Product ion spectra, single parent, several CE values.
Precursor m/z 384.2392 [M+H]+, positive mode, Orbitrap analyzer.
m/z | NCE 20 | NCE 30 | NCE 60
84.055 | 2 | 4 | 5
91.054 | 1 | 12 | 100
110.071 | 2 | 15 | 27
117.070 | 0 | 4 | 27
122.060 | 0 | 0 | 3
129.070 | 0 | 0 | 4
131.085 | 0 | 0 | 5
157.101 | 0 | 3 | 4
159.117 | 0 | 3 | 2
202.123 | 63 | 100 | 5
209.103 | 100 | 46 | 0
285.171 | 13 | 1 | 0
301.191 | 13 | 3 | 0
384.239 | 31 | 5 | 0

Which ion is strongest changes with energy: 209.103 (C9H13N4O2+) at the low end, 91.054 (C7H7+) at the high end.
Label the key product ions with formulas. 301.191 C18H25N2O2+, 209.103 C9H13N4O2+, 202.123 C13H16NO+, 117.070 C9H9+, 110.071 C5H8N3+, 91.054 C7H7+
What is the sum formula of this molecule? C21H29N5O2
Annotation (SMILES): COC1CC(c2nncn2C)N(C(=O)N2CCC(Cc3ccccc3)CC2)C1
